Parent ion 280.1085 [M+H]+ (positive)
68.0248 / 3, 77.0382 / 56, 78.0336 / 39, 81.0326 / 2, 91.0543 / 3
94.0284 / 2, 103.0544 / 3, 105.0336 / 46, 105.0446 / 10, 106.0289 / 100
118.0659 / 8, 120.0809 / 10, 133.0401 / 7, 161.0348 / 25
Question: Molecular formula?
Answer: C16H13N3O2
Question: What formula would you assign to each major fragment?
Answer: 161.0348 C8H5N2O2+; 120.0809 C8H10N+; 118.0659 C8H8N+; 105.0446 C6H5N2+; 77.0382 C6H5+
Question: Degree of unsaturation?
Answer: 12
Question: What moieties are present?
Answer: amide; benzene ring; furan; pyrazole
Question: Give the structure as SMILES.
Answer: O=C(c1cc(-c2ccco2)[nH]n1)N1CCc2ccccc21
Question: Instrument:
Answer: Bruker timsTOF Pro 2
Question: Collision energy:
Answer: 60 eV
Question: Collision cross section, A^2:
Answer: 161.6
